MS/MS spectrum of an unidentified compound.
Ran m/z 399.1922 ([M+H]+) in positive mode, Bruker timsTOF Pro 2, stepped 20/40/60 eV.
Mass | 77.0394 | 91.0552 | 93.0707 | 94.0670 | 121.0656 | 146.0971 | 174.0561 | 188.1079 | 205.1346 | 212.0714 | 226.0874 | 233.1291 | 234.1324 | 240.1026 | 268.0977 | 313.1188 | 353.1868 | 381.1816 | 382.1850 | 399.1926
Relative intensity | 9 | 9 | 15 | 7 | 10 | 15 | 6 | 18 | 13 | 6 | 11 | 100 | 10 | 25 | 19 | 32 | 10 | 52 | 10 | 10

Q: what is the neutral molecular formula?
C22H26N2O5
Elucidated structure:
CCC1(c2ccc(NC(=O)C3(C(=O)O)CC4(CCC4)C3)cc2)CCC(=O)NC1=O
